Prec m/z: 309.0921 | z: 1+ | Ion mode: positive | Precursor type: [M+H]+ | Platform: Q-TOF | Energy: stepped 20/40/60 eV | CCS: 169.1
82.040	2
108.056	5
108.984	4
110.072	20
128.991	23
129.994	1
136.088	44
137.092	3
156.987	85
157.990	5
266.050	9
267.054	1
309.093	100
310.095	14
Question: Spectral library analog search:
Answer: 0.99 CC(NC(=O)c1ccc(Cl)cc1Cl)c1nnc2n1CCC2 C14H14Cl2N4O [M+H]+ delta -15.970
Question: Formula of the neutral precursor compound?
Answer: C14H14ClFN4O
Question: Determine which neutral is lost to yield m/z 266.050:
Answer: C2H5N
Question: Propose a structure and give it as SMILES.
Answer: CC(NC(=O)c1ccc(F)cc1Cl)c1nnc2n1CCC2
Question: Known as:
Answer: 2-chloro-4-fluoro-N-(1-{5H,6H,7H-pyrrolo[2,1-c][1,2,4]triazol-3-yl}ethyl)benzamide
